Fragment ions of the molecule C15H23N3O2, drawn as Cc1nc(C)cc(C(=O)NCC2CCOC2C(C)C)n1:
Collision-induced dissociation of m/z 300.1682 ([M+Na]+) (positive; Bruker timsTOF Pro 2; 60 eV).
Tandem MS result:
m/z 68.064 [7] / 77.039 [26] / 79.054 [15] / 81.071 [53] / 82.066 [3] / 91.054 [7] / 94.066 [4] / 95.085 [6] / 105.072 [8] / 107.086 [11] / 109.077 [4] / 124.113 [100] / 149.070 [9].
CCS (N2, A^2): 179.0
